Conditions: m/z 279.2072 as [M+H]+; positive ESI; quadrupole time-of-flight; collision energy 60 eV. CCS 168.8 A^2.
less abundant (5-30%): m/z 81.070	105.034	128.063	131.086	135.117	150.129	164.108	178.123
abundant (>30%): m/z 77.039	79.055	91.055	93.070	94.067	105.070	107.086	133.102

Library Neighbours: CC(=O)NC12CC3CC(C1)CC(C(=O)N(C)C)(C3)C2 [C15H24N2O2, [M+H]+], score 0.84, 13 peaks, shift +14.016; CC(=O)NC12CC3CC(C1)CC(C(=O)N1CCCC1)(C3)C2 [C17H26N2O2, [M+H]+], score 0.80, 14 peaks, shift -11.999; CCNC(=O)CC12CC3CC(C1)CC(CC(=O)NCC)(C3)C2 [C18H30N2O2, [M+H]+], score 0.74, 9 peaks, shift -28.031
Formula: C16H26N2O2
Precursor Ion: C16H27N2O2+
Fragments: 178.123 C11H16NO+, 133.102 C10H13+, 94.067 C6H8N+
Groups: amide
Smiles: CCCNC(=O)C12CC3CC(CC(NC(C)=O)(C3)C1)C2
